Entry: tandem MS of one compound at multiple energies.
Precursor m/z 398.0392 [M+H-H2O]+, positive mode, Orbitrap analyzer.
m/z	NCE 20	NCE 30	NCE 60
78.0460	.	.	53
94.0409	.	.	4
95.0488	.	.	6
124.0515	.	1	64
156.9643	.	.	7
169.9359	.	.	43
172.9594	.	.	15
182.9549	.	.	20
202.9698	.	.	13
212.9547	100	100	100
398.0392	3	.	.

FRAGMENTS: 212.9547 C8H6BrO2+; 172.9594 C6H6BrO+; 169.9359 C6H3BrO+; 78.0460 C6H6+
FORMULA: C20H18BrNO4
SMILES: COc1ccc(Br)c(C(=O)NCC(O)c2ccc(-c3ccco3)cc2)c1
